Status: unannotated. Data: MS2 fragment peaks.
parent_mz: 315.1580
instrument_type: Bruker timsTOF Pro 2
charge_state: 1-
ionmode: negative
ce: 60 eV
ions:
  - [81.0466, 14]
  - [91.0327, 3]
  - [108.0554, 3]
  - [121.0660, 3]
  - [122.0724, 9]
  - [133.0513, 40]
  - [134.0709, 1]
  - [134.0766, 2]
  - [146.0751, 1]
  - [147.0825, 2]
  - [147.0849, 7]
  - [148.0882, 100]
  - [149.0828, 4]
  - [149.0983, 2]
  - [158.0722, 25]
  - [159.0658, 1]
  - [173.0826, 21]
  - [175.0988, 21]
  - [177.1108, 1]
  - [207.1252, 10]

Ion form [M-H]-; neutral M computed as 315.1580 + 1.0073 = 316.1653.
formula_candidates=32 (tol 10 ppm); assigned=C15H20N6O2; error=+1.6 ppm; rdbe=9
Annotated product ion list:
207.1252 C10H15N4O-, loss of C5H4N2O
175.0988 C9H11N4-, loss of C6H8N2O2
173.0826 C9H9N4-, loss of C6H10N2O2
158.0722 C9H8N3-, loss of C6H11N3O2
148.0882 C8H10N3-, loss of C7H9N3O2
133.0513 C6H5N4-, loss of C9H14N2O2
81.0466 C4H5N2-, loss of C11H14N4O2
Substructure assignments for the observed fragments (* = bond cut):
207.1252 *N1CC(OC)CC1c1nc(C2CC2)n[nH]1
175.0988 *C1CC(c2nc(C3CC3)n[nH]2)N(*)C1
173.0826 *C1CC(c2nc(C3CC3)n[nH]2)N(*)C1
81.0466 *c1c[nH]c(C)n1
In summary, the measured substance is COC1CC(c2nc(C3CC3)n[nH]2)N(C(=O)c2c[nH]c(C)n2)C1, of composition C15H20N6O2.
Chiral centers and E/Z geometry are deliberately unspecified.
